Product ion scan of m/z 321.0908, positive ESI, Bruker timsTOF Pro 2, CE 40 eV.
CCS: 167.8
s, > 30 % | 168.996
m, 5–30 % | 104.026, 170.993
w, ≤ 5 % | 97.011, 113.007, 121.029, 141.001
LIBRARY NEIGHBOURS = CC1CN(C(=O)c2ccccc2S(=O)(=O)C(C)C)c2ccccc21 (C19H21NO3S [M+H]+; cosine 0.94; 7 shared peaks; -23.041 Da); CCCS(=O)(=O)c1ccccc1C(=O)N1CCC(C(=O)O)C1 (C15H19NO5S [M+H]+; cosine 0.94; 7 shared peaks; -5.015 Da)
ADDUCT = [M+H]+
FORMULA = C15H16N2O4S
PRECURSOR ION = C15H17N2O4S+
FRAGMENTS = 168.996 C7H5O3S+, 104.026 C7H4O+, 97.011 C5H5S+
SMILES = CC(C)S(=O)(=O)c1ccccc1C(=O)Nc1cccnc1O
